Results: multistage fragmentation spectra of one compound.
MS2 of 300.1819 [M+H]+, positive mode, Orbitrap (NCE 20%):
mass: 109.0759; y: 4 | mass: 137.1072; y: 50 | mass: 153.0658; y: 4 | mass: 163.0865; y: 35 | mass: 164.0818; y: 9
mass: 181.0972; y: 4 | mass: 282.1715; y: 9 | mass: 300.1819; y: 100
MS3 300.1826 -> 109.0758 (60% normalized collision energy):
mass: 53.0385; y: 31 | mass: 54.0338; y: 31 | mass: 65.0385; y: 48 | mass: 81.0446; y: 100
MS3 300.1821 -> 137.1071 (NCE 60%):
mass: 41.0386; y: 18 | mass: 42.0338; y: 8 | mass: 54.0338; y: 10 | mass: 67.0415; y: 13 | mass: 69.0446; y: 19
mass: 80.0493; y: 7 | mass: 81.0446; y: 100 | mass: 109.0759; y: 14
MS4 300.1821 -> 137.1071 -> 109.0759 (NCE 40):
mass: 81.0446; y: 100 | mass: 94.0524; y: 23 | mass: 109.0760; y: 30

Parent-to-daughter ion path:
C16H22N5O+ -(C10H13N3O)-> C6H9N2+
C16H22N5O+ -(C8H9N3O)-> C8H13N2+ -(C2H4)-> C6H9N2+
{"formula": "C16H21N5O", "smiles": "CCCc1nccnc1NC(=O)c1cc(C2CC2)nn1CC"}
